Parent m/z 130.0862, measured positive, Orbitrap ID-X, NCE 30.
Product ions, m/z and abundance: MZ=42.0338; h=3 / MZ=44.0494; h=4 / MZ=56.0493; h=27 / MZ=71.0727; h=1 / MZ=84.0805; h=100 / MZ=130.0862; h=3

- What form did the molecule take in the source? [M+H]+
- Molecular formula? C6H11NO2
- Predicted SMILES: CN(C)C1(C(=O)O)CC1
- Identify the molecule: 1-(dimethylamino)cyclopropanecarboxylic acid
